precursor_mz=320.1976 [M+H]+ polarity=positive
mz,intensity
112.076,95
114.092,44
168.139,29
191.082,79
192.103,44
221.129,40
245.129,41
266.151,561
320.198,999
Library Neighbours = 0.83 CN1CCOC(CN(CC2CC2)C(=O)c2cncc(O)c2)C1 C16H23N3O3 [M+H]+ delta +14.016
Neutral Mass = 319.1896
Candidate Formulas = C17H25N3O3 (+2.3 ppm), C16H30ClNO3 (-3.4 ppm), C17H25F4N (-6.2 ppm), C14H29N3O3S (-8.3 ppm); 17 CHNOPSFCl formulas within 10 ppm
Formula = C17H25N3O3
Fragments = 266.151 C13H20N3O3+, 192.103 C11H14NO2+, 191.082 C10H11N2O2+, 114.092 C6H12NO+, 112.076 C6H10NO+
Groups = amide, tertiary amine, pyridine, morpholine
Smiles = Cc1cc(O)nc(C(=O)N(CC2CC2)CC2CN(C)CCO2)c1
Instrument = Bruker timsTOF Pro 2
Collision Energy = 20 eV
Ccs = 176.5
